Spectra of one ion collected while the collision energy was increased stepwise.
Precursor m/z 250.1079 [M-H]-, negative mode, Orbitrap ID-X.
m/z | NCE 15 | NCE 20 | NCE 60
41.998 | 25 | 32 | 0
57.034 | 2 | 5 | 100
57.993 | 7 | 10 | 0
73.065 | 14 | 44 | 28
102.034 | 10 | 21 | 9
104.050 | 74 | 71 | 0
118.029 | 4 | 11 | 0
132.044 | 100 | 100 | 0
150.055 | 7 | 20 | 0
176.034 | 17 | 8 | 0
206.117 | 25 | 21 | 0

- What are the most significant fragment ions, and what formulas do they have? 206.117 C12H16NO2-, 176.034 C9H6NO3-, 150.055 C8H8NO2-, 132.044 C8H6NO-, 118.029 C7H4NO-, 104.050 C7H6N-, 102.034 C7H4N-, 73.065 C4H9O-
- Identify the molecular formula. C13H17NO4
- Which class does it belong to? Organic acids and derivatives / Carboxylic acids and derivatives
- Identify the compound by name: Boc-Phg-OH
- 2D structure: CC(C)(C)OC(=O)NC(C(=O)O)c1ccccc1
